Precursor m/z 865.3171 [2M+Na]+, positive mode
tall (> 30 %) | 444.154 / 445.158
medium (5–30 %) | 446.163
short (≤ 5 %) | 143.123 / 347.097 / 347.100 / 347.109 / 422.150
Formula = C23H23N3O5
Groups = carboxylic acid; amide; lactam; benzene ring; pyrrolidine
Smiles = c1cccc2c1C(=O)N(Cc1ccccc1)C2C(=O)NCC(=O)N1CCCC1C(=O)O
Name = 1-{2-[(2-benzyl-3-oxo-2,3-dihydro-1H-isoindol-1-yl)formamido]acetyl}pyrrolidine-2-carboxylic acid
Instrument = Bruker timsTOF Pro 2
Collision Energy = 20/40/60 eV combined
Ccs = 280.5
